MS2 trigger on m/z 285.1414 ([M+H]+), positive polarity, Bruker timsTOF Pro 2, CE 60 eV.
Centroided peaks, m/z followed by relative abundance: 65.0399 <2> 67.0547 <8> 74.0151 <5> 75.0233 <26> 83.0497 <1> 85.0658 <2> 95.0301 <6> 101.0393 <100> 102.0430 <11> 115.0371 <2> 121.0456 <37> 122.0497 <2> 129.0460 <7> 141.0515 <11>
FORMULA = C14H18F2N2O2
SMILES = c1(F)ccc(F)c(CCNC(=O)NCC2CCOC2)c1
